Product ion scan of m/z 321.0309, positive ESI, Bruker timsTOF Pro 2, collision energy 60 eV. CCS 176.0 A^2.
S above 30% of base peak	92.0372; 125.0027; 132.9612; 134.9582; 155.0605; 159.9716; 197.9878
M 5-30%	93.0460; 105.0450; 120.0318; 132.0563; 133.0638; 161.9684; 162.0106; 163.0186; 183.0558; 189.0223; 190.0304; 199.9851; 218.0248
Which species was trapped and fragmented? [M+H]+. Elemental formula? C14H10Cl2N4O. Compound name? N-(3,4-dichlorophenyl)-3-methyl-[1,2,4]triazolo[4,3-a]pyridine-6-carboxamide. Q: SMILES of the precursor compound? Cc1nnc2ccc(C(=O)Nc3ccc(Cl)c(Cl)c3)cn12.
